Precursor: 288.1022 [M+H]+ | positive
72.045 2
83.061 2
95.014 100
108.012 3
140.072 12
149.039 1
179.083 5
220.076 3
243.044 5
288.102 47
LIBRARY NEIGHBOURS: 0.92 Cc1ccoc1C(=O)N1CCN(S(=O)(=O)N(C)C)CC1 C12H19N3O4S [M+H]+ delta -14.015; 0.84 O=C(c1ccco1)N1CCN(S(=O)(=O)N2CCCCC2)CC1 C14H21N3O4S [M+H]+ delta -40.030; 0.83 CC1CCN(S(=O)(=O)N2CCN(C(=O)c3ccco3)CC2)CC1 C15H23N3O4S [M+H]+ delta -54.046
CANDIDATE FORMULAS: C8H18FN3O5S (-0.7 ppm), C9H11F2N7O2 (+2.4 ppm), C11H17N3O4S (+3.3 ppm), C13H15F2NO4 (-6.9 ppm); 35 CHNOPSFCl formulas within 10 ppm
FORMULA: C11H17N3O4S
PRECURSOR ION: C11H18N3O4S+
FRAGMENTS: 243.044 C9H11N2O4S+, 179.083 C9H11N2O2+, 140.072 C7H10NO2+, 95.014 C5H3O2+
GROUPS: amide, sulfonamide, piperazine, furan
NAME: 4-(furan-2-carbonyl)-N,N-dimethylpiperazine-1-sulfonamide
SMILES: CN(C)S(=O)(=O)N1CCN(C(=O)c2ccco2)CC1
INSTRUMENT: Bruker timsTOF Pro 2
COLLISION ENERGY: 20/40/60 eV combined
CCS: 158.2
